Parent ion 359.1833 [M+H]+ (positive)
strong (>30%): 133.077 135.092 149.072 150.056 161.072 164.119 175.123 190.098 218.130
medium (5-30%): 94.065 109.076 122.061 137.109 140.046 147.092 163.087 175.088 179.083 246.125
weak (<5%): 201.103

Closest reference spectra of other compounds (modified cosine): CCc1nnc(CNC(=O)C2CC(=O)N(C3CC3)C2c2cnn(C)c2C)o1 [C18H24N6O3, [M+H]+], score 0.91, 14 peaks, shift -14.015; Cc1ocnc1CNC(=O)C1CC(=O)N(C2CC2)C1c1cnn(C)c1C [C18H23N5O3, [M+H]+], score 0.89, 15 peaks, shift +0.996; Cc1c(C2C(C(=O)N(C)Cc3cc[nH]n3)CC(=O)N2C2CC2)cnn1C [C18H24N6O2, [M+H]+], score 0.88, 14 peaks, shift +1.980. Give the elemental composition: C17H22N6O3. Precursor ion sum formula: C17H23N6O3+. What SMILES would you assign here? Cc1c(C2C(C(=O)N(C)Cc3ncon3)CC(=O)N2C2CC2)cnn1C. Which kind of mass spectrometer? Bruker timsTOF Pro 2. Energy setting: 40 eV. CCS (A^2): 181.4.
